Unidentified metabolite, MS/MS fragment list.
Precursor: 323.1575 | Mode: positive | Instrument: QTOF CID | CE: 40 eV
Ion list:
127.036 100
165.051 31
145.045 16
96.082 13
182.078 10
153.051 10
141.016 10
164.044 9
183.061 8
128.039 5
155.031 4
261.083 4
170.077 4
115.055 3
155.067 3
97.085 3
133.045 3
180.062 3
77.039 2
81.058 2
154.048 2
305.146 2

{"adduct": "[M+H]+", "fragments": "182.078 C10H10F2N+; 165.051 C10H7F2+; 164.044 C10H6F2+; 153.051 C9H7F2+; 145.045 C10H6F+; 141.016 C7H3F2O+; 127.036 C7H5F2+; 96.082 C6H10N+", "formula": "C17H20F2N2O2", "rdbe": "8", "smiles": "CCC(C#N)(CC)C(=O)NC1CCOC1c1ccc(F)c(F)c1"}
